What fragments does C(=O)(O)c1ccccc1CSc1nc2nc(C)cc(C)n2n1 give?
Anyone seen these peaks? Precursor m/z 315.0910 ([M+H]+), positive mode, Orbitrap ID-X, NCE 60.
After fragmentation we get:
big peaks: m/z 108.0677 135.0435 148.0738 149.0051 154.0428 181.0539 264.1003
mid-size peaks: m/z 149.0817
